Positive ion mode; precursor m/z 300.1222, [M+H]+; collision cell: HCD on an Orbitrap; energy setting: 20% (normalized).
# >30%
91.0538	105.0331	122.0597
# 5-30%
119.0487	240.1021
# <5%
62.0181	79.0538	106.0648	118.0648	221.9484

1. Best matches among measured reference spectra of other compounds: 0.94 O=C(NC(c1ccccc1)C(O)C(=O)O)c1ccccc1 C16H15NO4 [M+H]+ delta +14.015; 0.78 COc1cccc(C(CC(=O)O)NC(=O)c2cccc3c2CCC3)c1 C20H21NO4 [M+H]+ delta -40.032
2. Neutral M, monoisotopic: 299.1158
3. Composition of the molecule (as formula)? C17H17NO4
4. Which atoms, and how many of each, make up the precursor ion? C17H18NO4+
5. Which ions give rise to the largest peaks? 240.1021 C15H14NO2+; 122.0597 C7H8NO+; 119.0487 C8H7O+; 118.0648 C8H8N+; 105.0331 C7H5O+; 91.0538 C7H7+
6. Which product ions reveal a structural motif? 105.0331 = benzoyl, 91.0538 = benzyl/tropylium
7. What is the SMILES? c1cccc(C(=O)NC(c2ccccc2)C(O)C(=O)OC)c1
